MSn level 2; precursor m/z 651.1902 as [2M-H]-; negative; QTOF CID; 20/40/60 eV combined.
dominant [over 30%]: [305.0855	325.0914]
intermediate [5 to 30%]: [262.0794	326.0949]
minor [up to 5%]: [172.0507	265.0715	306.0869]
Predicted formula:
C14H13F3N4O2
Propose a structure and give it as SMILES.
C1(C(F)(F)F)CN(C(=O)c2ccc3[nH]cnc3c2)CC1C(N)=O
